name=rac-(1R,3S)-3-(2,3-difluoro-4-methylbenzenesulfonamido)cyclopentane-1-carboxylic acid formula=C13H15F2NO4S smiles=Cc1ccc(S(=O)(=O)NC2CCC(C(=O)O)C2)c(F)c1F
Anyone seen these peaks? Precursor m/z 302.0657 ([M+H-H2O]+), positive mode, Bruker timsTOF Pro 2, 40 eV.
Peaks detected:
m/z,Intensity,Ion
82.0302,3,
83.0331,3,
101.0203,3,
109.0452,39,C7H6F+
124.0554,2,
127.0353,100,C7H5F2+
143.0308,11,
155.0427,21,
163.0599,2,
179.0946,2,
186.0613,2,
190.9957,8,
193.0741,3,
257.0816,3,
